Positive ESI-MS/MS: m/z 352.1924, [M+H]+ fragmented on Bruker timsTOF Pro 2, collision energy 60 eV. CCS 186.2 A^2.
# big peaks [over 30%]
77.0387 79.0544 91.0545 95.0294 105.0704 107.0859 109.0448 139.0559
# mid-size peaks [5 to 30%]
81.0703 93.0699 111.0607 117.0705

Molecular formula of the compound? C19H26FNO4. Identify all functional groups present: amide, alcohol, benzene ring, aryl fluoride. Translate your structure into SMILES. O1CCC2(CC1)CCC(CNC(=O)C(C)Oc1cccc(F)c1)C2O.
